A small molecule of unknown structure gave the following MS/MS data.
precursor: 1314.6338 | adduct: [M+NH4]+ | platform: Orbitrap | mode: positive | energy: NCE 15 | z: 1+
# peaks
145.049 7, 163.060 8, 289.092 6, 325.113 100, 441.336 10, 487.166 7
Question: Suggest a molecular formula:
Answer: C60H96O30
Question: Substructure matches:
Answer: ester, alcohol, glycoside
Question: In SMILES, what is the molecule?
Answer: CC1(C)CCC2(C(=O)OC3OC(COC4OC(CO)C(O)C(O)C4OC4OC(CO)C(O)C(O)C4O)C(O)C(OC4OC(CO)C(O)C(O)C4O)C3O)CCC3(C)C(=CCC4C5(C)CCC(O)C(C)(C(=O)OC6OC(CO)C(O)C(O)C6O)C5CCC43C)C2C1
